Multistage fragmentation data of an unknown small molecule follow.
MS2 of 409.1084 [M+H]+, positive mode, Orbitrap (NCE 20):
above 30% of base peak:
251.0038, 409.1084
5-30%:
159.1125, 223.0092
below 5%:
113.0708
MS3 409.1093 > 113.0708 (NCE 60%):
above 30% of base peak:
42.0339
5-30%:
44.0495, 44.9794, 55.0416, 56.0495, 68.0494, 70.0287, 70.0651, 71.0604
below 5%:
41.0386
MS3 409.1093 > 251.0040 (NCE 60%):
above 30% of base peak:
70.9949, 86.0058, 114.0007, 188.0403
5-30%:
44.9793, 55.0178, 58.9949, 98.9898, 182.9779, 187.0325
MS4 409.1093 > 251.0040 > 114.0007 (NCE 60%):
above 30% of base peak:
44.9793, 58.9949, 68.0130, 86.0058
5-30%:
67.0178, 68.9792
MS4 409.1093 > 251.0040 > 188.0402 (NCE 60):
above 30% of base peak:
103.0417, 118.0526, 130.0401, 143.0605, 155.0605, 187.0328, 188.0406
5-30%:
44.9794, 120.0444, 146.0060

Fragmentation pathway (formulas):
C18H22ClN4O3S+ -(C13H13ClN2O2S)-> C5H9N2O+
C18H22ClN4O3S+ -(C7H14N2O2)-> C11H8ClN2OS+ -(CClO)-> C10H8N2S+
Based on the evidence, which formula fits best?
C18H21ClN4O3S
Give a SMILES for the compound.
CCOC(=O)N1CCN(C(=O)Cc2csc(Nc3cccc(Cl)c3)n2)CC1
